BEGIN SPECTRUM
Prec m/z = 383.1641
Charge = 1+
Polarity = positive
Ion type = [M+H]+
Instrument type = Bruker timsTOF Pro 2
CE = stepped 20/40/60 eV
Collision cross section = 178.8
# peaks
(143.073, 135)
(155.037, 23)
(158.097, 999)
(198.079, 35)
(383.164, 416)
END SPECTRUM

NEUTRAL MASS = 382.1560
FORMULA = C21H23ClN4O
PRECURSOR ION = C21H24ClN4O+
FRAGMENTS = 198.079 C9H13ClN3+, 158.097 C11H12N+, 143.073 C10H9N+
SMILES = CC(C(=O)N1CCN(c2ccncc2Cl)CC1)c1cn(C)c2ccccc12
